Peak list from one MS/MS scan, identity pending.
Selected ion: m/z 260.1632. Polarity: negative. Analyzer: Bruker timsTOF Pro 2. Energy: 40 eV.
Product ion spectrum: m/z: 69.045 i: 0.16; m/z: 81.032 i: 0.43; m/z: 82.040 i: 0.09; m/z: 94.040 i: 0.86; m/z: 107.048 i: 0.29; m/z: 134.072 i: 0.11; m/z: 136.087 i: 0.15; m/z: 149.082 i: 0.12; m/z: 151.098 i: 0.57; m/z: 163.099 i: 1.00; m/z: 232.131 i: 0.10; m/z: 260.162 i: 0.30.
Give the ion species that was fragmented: [M-H]-
What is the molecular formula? C12H19N7
Inferred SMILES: CCn1ncnc1CN1CCCCC1c1nc[nH]n1
